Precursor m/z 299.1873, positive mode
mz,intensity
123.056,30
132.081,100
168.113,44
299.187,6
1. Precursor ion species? [M+H]+
2. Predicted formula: C17H22N4O
3. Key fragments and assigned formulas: 168.113 C8H14N3O+; 132.081 C9H10N+; 123.056 C6H7N2O+
4. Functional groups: amide, pyridine, pyrazole
5. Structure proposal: CCN(C(=O)c1nn(C)cc1C)C1CCCc2cccnc21
6. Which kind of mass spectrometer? Bruker timsTOF Pro 2
7. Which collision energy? 20 eV
8. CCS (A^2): 170.6
